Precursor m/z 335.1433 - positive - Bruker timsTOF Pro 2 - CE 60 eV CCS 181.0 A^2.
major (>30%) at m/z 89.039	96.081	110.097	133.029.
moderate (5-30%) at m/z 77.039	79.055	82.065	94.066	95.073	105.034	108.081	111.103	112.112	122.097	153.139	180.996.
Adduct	[M+H]+
Formula	C17H22N2O3S
Smiles	c1cccc2oc(S(=O)(=O)N3CCC4(CCCN(C)C4)C3)cc12
